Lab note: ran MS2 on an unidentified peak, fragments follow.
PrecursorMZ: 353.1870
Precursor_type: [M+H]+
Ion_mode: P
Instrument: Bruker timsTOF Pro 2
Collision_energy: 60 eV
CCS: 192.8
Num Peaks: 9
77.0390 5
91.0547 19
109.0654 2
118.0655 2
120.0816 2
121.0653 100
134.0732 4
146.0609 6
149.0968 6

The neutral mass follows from [M+H]+ as 353.1870 - 1.0073 = 352.1797 Da.
At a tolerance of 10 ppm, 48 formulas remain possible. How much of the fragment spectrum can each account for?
C18H25FN2O4 -0.3 ppm, 100%
C14H24N8OS +1.0 ppm, 100%
C21H24N2O3 +2.9 ppm, 100%
C16H25ClN6O +5.4 ppm, 100%
C15H25N6O2P +5.9 ppm, 100%
Equal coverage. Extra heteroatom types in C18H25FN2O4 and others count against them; C21H24N2O3 stands (+2.9 ppm, RDBE 11).
How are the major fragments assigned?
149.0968 C10H13O+, loss of C11H12N2O2
146.0609 C9H8NO+, loss of C12H17NO2
134.0732 C9H10O+, loss of C12H15N2O2
121.0653 C8H9O+, loss of C13H16N2O2
91.0547 C7H7+, loss of C14H18N2O3; benzyl/tropylium
77.0390 C6H5+, loss of C15H20N2O3; phenyl
Here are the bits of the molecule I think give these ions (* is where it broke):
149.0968 *C(CC)c1ccc(OC)cc1
121.0653 *C(*)c1ccc(OC)cc1
77.0390 *c1ccc(*)cc1
With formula C21H24N2O3, the structure that explains the spectrum is CCC(NC(=O)c1ccc2c(c1)CCN2C(C)=O)c1ccc(OC)cc1.
Configuration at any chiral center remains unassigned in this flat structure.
